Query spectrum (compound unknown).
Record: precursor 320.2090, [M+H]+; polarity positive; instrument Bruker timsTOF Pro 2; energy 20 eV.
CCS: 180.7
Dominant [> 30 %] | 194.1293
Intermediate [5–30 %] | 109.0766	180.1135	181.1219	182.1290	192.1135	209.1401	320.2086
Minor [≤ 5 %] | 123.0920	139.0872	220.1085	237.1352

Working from [M+H]+: M = 320.2090 - 1.0073 = 319.2017 Da.
Accurate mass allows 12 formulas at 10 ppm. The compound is C16H25N5O2 (+2.8 ppm, 7 rings plus double bonds).
Identify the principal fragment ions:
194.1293 C10H16N3O+, loss of C6H10N2O
192.1135 C10H14N3O+, loss of C6H12N2O
182.1290 C9H16N3O+, loss of C7H10N2O
180.1135 C9H14N3O+, loss of C7H12N2O
139.0872 C7H11N2O+, loss of C9H15N3O
109.0766 C6H9N2+, loss of C10H17N3O2
Assign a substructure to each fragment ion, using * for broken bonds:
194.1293 *CN1CCOC(c2cnn(CC)c2)C1
192.1135 *CN1CCOC(c2cnn(CC)c2)C1
182.1290 *N1CCOC(c2cnn(CC)c2)C1
180.1135 *N1CCOC(c2cnn(CC)c2)C1
So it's CCn1cc(C2CN(Cc3nc(CC(C)C)no3)CCO2)cn1, which fits C16H25N5O2.
